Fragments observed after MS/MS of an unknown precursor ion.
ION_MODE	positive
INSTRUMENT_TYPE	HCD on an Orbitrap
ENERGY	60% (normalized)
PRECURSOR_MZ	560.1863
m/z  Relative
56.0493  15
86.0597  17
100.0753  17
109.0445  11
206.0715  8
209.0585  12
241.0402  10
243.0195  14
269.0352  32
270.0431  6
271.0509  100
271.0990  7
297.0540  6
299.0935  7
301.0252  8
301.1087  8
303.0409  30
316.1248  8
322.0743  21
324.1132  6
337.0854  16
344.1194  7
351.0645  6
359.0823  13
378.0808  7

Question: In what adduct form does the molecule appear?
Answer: [M+H]+
Question: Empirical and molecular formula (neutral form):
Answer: C30H27ClFN5O3
Question: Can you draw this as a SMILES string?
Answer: c1(C(C#CC)=NOCC2COCCN2)ccc2ncnc(Nc3ccc(OCc4cccc(F)c4)c(Cl)c3)c2c1
Question: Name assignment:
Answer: Epertinib
